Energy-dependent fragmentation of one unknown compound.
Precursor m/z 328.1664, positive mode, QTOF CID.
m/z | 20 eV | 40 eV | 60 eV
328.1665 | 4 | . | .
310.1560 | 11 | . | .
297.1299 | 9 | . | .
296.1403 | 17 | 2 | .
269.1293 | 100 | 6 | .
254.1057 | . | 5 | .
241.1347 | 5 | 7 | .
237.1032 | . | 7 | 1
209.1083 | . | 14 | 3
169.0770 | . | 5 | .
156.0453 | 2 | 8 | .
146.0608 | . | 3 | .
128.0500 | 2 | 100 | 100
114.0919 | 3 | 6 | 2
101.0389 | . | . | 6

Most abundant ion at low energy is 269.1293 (C16H17N2O2+); at high energy it is 128.0500 (C9H6N+).
Q: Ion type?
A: [M+H]+
Q: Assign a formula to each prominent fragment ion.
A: 310.1560 C18H20N3O2+, 296.1403 C17H18N3O2+, 269.1293 C16H17N2O2+, 209.1083 C14H13N2+, 128.0500 C9H6N+
Q: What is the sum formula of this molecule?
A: C18H21N3O3
Q: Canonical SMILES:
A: CNC(=O)C1(COC)CCCN1C(=O)c1ccc2ccccc2n1
